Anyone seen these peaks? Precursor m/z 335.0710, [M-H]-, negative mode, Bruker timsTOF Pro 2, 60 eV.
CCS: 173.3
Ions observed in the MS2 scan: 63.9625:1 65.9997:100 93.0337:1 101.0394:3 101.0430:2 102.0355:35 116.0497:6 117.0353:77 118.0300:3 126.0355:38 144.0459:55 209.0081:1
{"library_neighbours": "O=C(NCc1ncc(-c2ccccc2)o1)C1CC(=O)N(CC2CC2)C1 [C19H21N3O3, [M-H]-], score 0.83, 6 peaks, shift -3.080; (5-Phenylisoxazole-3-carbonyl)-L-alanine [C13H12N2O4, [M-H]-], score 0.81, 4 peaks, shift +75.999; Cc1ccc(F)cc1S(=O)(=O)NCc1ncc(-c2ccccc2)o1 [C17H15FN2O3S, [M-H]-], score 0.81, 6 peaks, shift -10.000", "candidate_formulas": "C21H14F2S (-0.5 ppm), C15H16N2O5S (+0.8 ppm), C8H16F4N6S2 (-9.3 ppm), C7H19Cl2FN8S (-9.4 ppm); 102 CHNOPSFCl formulas within 10 ppm", "formula": "C15H16N2O5S", "smiles": "O=C(O)C1CCCCN1S(=O)(=O)c1ccccc1-c1ccno1", "name": "1-[2-(1,2-oxazol-5-yl)benzenesulfonyl]piperidine-2-carboxylic acid"}
